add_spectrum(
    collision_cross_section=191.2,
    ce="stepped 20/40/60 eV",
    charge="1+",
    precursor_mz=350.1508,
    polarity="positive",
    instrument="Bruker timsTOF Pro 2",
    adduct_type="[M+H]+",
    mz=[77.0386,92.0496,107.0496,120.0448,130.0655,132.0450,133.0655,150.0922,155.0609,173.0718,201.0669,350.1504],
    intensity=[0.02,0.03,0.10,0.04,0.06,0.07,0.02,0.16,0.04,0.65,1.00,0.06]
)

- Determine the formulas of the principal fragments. 201.0669 C11H9N2O2+; 173.0718 C10H9N2O+; 155.0609 C10H7N2+; 150.0922 C9H12NO+; 132.0450 C8H6NO+; 130.0655 C9H8N+; 107.0496 C7H7O+; 92.0496 C6H6N+
- Give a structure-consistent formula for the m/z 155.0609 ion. C10H7N2+
- What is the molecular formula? C20H19N3O3
- SMILES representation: c1(CCC(=O)N2CC(Oc3ccccc3)C2)nc2ccccc2c(=O)[nH]1
- Name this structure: 2-[3-oxo-3-(3-phenoxyazetidin-1-yl)propyl]-3,4-dihydroquinazolin-4-one
